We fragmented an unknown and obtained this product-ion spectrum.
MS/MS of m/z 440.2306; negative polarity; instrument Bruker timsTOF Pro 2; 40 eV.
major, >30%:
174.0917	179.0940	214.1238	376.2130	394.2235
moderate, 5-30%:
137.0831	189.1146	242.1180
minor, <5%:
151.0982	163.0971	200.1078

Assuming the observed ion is [M+HCOO]-, M is 440.2306 - 44.9982 = 395.2324 Da.
Elemental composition C22H29N5O2 (+0.7 ppm, RDBE 11), picked from 36 formulas within 10 ppm.
Assigned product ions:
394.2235 C22H28N5O2-, loss of formic acid from the adduct (CH2O2)
376.2130 C22H26N5O-, loss of CH4O3
242.1180 C15H16NO2-, loss of C8H14N4O2
214.1238 C14H16NO-, loss of C9H14N4O3
200.1078 C13H14NO-, loss of C10H16N4O3
189.1146 C10H13N4-, loss of C13H17NO4
179.0940 C8H11N4O-, loss of C15H19NO3
174.0917 C11H12NO-, loss of C12H18N4O3
137.0831 C6H9N4-, loss of C17H21NO4
Q: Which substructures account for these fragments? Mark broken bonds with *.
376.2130 *C1CC(CNC(=O)c2ccc3c(c2)CCCC3)N(c2cc(N(C)C)ncn2)C1
242.1180 *C(O)CC(*)CNC(=O)c1ccc2c(c1)CCCC2
214.1238 *CC(*)CNC(=O)c1ccc2c(c1)CCCC2
200.1078 *C(*)CNC(=O)c1ccc2c(c1)CCCC2
The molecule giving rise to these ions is CN(C)c1cc(N2CC(O)CC2CNC(=O)c2ccc3c(c2)CCCC3)ncn1 (C22H29N5O2).
No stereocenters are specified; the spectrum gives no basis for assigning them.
